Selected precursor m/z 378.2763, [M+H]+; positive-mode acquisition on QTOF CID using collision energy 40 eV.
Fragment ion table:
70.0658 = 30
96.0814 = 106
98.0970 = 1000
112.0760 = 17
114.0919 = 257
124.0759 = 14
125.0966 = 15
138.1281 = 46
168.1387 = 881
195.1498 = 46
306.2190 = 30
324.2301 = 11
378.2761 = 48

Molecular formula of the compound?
C21H35N3O3
Can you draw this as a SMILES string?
O=C(CN1CCC(OCC2CC2)CC1)N1CCC(C(=O)N2CCCC2)CC1
